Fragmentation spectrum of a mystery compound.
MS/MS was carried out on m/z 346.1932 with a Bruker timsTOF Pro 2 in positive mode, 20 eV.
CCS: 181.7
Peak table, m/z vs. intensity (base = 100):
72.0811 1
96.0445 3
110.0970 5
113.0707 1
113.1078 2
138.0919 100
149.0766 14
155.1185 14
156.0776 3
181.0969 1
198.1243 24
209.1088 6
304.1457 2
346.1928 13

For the [M+H]+ case the neutral comes to 346.1932 - 1.0073 = 345.1859 Da.
Elemental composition C19H24FN3O2 (+1.9 ppm, RDBE 9), picked from 41 formulas within 10 ppm.
Going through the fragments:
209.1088 C11H14FN2O+, loss of C8H11NO
198.1243 C9H16N3O2+, loss of C10H9F
155.1185 C8H15N2O+, loss of C11H10FNO
149.0766 C10H10F+, loss of C9H15N3O2
138.0919 C8H12NO+, loss of C11H13FN2O
110.0970 C7H12N+, loss of C12H13FN2O2
Record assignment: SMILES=CC1CC1N1CC(NC(=O)NC2(c3cccc(F)c3)CCC2)CC1=O; formula=C19H24FN3O2
